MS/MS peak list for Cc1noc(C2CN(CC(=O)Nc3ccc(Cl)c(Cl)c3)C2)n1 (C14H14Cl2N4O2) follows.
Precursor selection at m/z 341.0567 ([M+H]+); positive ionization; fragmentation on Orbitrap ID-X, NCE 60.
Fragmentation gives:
intense [>30%]: 42.034 [C2H4N+] 55.018 [C3H3O+] 69.044 [C3H5N2+] 111.055 [C5H7N2O+] 173.987 [C7H6Cl2N+] | moderate [5-30%]: 68.049 [C4H6N+] 83.024 [C3H3N2O+] 152.081 [C7H10N3O+]
